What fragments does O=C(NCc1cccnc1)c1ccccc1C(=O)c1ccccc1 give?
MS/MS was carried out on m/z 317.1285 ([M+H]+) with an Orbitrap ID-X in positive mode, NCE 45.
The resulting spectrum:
82.0649 2
105.0333 3
110.0599 10
153.0698 3
208.0760 19
209.0598 100
221.0712 7
